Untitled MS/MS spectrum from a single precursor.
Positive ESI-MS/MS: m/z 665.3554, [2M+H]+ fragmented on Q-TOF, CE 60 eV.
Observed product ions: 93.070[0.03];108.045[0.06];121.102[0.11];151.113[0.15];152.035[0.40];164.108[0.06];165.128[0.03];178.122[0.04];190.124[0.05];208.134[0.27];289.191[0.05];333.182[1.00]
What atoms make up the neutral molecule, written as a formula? C18H24N2O4
Any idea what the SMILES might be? Cn1c(C(=O)O)ccc1C(=O)N1CC2(CCOCC2)C2CCCC21
